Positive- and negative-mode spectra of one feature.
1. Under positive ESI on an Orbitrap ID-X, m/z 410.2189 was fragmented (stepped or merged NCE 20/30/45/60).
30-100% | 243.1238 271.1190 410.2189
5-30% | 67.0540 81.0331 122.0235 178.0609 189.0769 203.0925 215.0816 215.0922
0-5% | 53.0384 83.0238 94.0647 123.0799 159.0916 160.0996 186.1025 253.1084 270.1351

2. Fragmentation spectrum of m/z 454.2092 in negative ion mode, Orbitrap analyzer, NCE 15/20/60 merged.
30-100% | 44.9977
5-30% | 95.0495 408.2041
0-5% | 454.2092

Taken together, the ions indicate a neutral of 409.2116 from 410.2189 as [M+H]+, 409.2110 from 454.2092 as [M+HCOO]-.
1. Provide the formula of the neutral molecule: C22H27N5O3
2. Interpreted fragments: from the [M+HCOO]- precursor, 408.2041 C22H26N5O3-, 95.0495 C6H7O-
3. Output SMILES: Cc1noc(-c2ccc(N3CCCC(C(=O)NC(C)CCc4ccco4)C3)nc2)n1
